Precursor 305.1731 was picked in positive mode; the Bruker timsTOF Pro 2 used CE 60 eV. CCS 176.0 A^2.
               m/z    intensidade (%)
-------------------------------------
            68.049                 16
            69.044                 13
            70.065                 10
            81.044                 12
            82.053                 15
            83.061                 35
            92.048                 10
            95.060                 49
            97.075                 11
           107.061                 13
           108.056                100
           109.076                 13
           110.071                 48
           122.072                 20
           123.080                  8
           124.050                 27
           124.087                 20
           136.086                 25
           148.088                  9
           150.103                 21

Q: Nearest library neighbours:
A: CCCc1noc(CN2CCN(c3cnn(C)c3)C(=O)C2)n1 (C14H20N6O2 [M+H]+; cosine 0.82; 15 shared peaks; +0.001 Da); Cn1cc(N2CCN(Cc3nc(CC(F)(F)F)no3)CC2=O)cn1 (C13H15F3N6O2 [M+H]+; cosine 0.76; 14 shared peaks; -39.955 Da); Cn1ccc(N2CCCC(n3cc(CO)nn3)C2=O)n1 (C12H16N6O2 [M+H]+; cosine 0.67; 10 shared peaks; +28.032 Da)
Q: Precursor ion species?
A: [M+H]+
Q: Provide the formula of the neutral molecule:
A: C14H20N6O2
Q: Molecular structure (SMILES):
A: CCc1noc(C(C)N2CCN(c3cnn(C)c3)C(=O)C2)n1
